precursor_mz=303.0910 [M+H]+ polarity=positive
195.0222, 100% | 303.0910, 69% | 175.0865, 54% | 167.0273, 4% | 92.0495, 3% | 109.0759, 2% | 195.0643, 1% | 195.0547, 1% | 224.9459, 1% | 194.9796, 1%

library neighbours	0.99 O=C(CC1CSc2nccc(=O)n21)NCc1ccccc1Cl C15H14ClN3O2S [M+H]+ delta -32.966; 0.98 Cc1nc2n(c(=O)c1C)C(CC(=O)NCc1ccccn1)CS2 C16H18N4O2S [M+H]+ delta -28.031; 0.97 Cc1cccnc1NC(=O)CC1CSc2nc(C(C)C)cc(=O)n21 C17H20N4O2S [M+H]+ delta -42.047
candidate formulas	C14H14N4O2S (-0.1 ppm), C10H17ClF2N2O4 (-2.5 ppm), C8H20Cl2N6S (-3.3 ppm), C9H14F4N4OS (+4.2 ppm), C9H9F3N8O (-4.7 ppm); 26 CHNOPSFCl formulas within 5 ppm
formula	C14H14N4O2S
smiles	O=C(CC1CSc2nccc(=O)n21)NCc1cccnc1
instrument	Orbitrap ID-X
collision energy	NCE 20%
